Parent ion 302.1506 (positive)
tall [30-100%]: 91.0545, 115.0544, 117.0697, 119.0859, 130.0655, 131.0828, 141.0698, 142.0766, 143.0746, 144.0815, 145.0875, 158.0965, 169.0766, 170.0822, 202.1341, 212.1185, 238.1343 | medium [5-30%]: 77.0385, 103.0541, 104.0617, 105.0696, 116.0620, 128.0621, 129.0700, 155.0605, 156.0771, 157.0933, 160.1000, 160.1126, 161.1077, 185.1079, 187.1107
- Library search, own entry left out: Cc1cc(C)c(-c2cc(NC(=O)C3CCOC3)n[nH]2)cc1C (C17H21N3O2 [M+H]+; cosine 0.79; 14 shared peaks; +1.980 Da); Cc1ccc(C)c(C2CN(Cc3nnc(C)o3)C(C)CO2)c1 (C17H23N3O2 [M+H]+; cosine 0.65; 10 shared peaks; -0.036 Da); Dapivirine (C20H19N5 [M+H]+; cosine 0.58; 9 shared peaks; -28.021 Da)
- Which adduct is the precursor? [M+H]+
- Possible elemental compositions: C16H19N3O3 (+2.3 ppm), C10H20N7O2P (+5.7 ppm), C11H25FNO5P (-7.0 ppm), C9H16FN9O2 (+7.4 ppm), C11H25F2N3S2 (-8.2 ppm); 30 CHNOPSFCl formulas within 10 ppm
- Give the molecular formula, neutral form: C16H19N3O3
- Assign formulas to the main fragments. 238.1343 C15H16N3+, 212.1185 C13H14N3+, 202.1341 C12H16N3+, 169.0766 C11H9N2+, 119.0859 C9H11+
- Which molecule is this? 3-{[3-(2,4,5-trimethylphenyl)-1H-pyrazol-5-yl]carbamoyl}propanoic acid
- Structure, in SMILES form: Cc1cc(C)c(-c2cc(NC(=O)CCC(=O)O)[nH]n2)cc1C
- MS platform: Bruker timsTOF Pro 2
- Energy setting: 60 eV
- Collision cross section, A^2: 178.1
